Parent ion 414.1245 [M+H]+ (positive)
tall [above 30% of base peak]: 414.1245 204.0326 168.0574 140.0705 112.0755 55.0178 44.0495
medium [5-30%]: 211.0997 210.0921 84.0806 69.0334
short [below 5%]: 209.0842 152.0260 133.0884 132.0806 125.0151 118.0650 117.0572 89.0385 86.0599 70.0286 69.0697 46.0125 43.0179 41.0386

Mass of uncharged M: 413.1176
Give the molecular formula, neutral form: C18H24ClN3O4S
Diagnostic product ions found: 84.0806 = tetrahydropyridinium (piperidine type)
Count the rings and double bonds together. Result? 8
Annotation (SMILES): Cc1ccc(Cl)cc1N1CCN(S(=O)(=O)CCN2C(=O)CCCC2=O)CC1
MS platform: Orbitrap ID-X, MSn scans merged into one pseudo-MS2
CE: merged NCE 20/30/40/60
